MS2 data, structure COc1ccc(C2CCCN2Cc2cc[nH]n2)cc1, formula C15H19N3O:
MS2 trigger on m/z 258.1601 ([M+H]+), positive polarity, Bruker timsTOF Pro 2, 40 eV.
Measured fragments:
(81.0457 56)(C4H5N2+) (91.0548 79)(C7H7+)
(103.0550 13)(C8H7+) (105.0705 25)(C8H9+)
(107.0498 25)(C7H7O+) (115.0547 9)(C9H7+)
(116.0623 10)(C9H8+) (119.0498 20)(C8H7O+)
(121.0654 81)(C8H9O+) (127.0552 9)(C10H7+)
(128.0627 23)(C10H8+) (129.0704 37)(C10H9+)
(130.0778 14)(C10H10+) (131.0498 36)(C9H7O+)
(131.0859 12)(C10H11+) (133.0652 10)(C9H9O+)
(144.0578 10) (145.0651 13)(C10H9O+)
(146.0732 100) (161.0968 90)(C11H13O+)
Ion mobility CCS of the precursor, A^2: 160.0
